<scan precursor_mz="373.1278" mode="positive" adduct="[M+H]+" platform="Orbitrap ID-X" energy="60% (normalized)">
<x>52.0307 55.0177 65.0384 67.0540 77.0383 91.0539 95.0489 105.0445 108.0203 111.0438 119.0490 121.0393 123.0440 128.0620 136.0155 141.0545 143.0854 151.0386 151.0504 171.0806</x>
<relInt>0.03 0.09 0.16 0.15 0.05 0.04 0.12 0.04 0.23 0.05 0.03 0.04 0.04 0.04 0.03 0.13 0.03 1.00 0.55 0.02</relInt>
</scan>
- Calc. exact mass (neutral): 372.1209
- Deduce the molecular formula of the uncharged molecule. C20H20O7
- Identify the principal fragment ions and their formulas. 151.0386 C8H7O3+; 108.0203 C6H4O2+; 95.0489 C6H7O+; 67.0540 C5H7+; 65.0384 C5H5+
